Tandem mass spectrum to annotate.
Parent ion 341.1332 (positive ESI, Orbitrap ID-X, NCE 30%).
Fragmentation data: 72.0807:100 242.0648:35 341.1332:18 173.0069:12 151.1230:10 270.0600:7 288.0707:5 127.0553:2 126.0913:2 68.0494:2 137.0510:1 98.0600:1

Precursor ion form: [M+H]+. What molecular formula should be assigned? C16H21FN2O3S. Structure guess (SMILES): Cc1cc(F)cc(S(=O)(=O)N2CCC(C(=O)N3CCCC3)C2)c1.
